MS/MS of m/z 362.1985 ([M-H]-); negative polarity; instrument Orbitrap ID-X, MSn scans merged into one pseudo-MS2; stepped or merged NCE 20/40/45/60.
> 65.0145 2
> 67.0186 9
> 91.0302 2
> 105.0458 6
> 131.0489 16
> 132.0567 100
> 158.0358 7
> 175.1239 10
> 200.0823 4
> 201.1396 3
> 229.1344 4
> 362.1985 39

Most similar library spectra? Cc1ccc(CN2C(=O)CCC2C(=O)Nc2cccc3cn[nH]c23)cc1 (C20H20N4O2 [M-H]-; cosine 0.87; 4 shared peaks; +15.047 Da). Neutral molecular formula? C21H25N5O. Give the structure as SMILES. O=C(Nc1ccc2[nH]ncc2c1)C1CCn2c(cnc2C2CCCCC2)C1.
